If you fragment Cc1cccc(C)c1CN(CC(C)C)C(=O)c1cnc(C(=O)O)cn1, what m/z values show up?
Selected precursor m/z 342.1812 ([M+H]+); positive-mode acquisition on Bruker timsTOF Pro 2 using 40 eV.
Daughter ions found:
Peak m/z = 106.041; 107.086; 119.086; 134.096; 177.089; 186.091; 190.160; 212.118
rel_int = 208; 84; 999; 167; 158; 67; 376; 71
Collision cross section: 179.0
